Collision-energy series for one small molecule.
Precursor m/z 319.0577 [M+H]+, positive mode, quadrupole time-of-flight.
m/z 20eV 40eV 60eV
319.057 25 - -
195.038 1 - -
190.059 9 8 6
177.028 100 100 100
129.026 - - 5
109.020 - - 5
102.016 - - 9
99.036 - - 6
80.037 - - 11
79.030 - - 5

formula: C12H10ClF3N4O
smiles: CN(C(=O)c1cc(C(F)(F)F)n(C)n1)c1ccc(Cl)cn1
